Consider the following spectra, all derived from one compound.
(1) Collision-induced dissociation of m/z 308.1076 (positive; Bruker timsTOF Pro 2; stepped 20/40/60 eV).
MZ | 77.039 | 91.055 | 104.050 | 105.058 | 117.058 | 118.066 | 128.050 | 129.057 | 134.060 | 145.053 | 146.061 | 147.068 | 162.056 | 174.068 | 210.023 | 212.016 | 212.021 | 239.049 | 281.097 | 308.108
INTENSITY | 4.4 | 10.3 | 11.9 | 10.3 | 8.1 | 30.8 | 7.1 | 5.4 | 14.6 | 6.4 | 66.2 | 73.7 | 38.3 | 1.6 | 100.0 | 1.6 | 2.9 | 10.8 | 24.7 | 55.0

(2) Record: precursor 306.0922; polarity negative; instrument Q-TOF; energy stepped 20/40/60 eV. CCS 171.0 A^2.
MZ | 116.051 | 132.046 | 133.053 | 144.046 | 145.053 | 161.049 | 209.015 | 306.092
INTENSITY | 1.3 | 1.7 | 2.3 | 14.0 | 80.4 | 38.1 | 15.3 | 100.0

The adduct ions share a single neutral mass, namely 307.1003 from 308.1076 as [M+H]+, 307.0995 from 306.0922 as [M-H]-.
- Based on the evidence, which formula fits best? C14H17N3O3S
- Top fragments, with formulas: from the [M-H]- precursor, 145.053 C9H7NO-; 144.046 C9H6NO-
- Annotated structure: CC(C)N(CC#N)S(=O)(=O)c1ccc2c(c1)CCC(=O)N2
